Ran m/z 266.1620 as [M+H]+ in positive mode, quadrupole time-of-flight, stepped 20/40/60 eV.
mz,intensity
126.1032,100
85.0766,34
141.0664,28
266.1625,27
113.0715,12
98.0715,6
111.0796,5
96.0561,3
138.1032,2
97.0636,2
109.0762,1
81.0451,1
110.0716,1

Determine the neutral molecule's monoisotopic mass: 265.1539
What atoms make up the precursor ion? C12H20N5O2+
What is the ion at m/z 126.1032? C6H12N3+
What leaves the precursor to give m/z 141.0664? C6H11N3
Formula: C12H19N5O2
Proposed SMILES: n1c(CC)cc(NC(=O)CN2CCNCC2=O)n1C
